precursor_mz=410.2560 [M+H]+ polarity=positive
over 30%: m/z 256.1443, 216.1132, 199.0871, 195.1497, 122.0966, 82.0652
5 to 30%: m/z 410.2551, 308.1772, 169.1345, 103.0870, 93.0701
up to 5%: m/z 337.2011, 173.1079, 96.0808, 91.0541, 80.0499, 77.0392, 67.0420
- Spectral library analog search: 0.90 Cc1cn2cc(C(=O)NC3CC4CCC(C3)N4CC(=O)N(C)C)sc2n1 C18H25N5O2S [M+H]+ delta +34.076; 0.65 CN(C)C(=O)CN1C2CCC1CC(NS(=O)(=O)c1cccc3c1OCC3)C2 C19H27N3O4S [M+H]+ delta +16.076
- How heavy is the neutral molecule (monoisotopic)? 409.2478
- Which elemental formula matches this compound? C23H31N5O2
- Which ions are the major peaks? 256.1443 C15H18N3O+, 199.0871 C12H11N2O+, 82.0652 C5H8N+
- Functional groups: amide, tertiary amine, benzene ring, piperidine, pyrrolidine, pyrazole
- Suggested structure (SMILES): O=C(NC1CC2CCC(C1)N2CC(=O)N(C)C)c1ccc(-n2nc(C)cc2C)cc1
- Instrument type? Bruker timsTOF Pro 2
- CE: 40 eV
- CCS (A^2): 219.8
